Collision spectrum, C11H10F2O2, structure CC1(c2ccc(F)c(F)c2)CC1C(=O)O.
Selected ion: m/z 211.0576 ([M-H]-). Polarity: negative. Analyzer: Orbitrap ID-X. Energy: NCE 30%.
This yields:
[165.0518,100] [C10H7F2-]
[139.0362,72] [C8H5F2-]
[167.0674,72] [C10H9F2-]
[211.0574,12] [C11H9F2O2-]
[119.0301,5] [C8H4F-]
[147.0614,5] [C10H8F-]
[163.0363,5] [C10H5F2-]
[113.0207,4] [C6H3F2-]
[183.0257,2] [C9H5F2O2-]
